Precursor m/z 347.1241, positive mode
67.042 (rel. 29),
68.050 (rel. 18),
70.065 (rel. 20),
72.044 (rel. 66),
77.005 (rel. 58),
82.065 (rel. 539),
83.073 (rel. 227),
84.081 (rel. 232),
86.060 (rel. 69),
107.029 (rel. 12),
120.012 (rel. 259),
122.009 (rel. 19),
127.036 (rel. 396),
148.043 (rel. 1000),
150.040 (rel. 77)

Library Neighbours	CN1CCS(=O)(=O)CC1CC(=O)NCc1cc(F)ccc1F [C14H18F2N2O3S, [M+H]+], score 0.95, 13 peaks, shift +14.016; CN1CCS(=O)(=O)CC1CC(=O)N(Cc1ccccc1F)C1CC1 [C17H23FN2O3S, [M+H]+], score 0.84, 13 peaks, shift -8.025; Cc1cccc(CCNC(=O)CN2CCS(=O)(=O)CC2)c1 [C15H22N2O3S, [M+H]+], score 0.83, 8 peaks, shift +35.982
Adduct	[M+H]+
Formula	C15H20F2N2O3S
Precursor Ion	C15H21F2N2O3S+
Groups	amide, sulfone, tertiary amine, benzene ring, aryl fluoride
Smiles	CN(Cc1ccc(F)cc1F)C(=O)CC1CS(=O)(=O)CCN1C
Name	N-[(2,4-difluorophenyl)methyl]-N-methyl-2-(4-methyl-1,1-dioxo-1lambda6-thiomorpholin-3-yl)acetamide
Instrument	Bruker timsTOF Pro 2
Collision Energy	60 eV
Ccs	178.8
